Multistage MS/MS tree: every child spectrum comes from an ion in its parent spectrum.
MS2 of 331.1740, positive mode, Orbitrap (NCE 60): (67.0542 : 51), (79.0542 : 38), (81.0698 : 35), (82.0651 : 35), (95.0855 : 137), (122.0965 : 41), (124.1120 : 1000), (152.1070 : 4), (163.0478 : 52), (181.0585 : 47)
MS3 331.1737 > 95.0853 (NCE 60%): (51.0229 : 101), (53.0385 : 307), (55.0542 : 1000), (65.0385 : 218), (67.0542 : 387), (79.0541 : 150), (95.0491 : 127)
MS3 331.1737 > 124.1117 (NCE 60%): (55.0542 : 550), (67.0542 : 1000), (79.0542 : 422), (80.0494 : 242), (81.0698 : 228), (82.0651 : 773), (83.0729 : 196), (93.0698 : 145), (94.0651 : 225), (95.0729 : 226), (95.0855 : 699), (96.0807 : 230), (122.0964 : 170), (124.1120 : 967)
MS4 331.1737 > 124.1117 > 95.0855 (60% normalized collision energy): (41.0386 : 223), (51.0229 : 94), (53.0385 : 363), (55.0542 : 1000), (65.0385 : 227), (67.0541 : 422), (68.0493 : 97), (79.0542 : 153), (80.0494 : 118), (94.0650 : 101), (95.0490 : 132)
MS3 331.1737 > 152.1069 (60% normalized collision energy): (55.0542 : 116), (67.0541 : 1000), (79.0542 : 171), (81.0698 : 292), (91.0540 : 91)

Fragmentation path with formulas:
C15H22F3N4O+ -(C8H11F3N4O)-> C7H11+
C15H22F3N4O+ -(C7H8F3N3O)-> C8H14N+ -(CH3N)-> C7H11+
C15H22F3N4O+ -(C6H8F3N3)-> C9H14NO+
adduct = [M+H]+
formula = C15H21F3N4O
smiles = Cn1nc(CNC(=O)C23CCCCC2NCC3)cc1C(F)(F)F
